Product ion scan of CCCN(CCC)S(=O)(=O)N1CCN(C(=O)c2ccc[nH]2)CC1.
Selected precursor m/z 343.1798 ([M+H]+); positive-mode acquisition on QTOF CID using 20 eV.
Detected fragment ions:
94.029 6
102.128 13
128.108 3
149.038 10
250.159 100
276.138 2
343.180 4
